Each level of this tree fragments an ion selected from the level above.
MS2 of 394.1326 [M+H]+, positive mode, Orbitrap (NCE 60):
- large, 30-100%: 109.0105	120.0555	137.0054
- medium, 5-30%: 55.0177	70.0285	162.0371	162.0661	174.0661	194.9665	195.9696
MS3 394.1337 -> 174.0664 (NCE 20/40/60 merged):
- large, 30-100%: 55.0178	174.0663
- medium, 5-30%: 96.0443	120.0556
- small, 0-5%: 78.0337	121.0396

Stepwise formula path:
C20H20N5O2S+ -(C11H12N2OS)-> C9H8N3O+
What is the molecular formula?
C20H19N5O2S
Assigned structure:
O=C(CC(c1ccsc1)n1cccc1)NCCc1nc(-c2ccccn2)no1
